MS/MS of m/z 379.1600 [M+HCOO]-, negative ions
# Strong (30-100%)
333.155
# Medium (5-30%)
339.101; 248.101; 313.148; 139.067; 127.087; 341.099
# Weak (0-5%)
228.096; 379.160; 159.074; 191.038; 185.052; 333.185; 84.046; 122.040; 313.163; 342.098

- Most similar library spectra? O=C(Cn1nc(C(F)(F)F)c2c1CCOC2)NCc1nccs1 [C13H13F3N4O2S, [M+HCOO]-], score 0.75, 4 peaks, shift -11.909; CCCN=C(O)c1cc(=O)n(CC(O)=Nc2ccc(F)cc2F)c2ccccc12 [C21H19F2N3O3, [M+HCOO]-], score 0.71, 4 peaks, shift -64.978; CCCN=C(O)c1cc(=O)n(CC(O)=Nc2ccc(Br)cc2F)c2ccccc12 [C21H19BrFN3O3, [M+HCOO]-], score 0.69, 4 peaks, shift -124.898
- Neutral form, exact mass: 334.1617
- Formulas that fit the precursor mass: C14H21F3N4O2 (+0.4 ppm), C9H22ClF3N8 (+3.0 ppm), C13H26ClF3N2O2 (-5.1 ppm); 36 CHNOPSFCl formulas within 10 ppm
- Predicted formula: C14H21F3N4O2
- Molecular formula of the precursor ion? C15H22F3N4O4-
- Report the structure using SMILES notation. CN1CCN(C(=O)NCC23CNCC2(C(F)(F)F)C3)CCC1=O
- Instrument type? Bruker timsTOF Pro 2
- Collision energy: 20/40/60 eV combined
- Collision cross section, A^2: 183.5
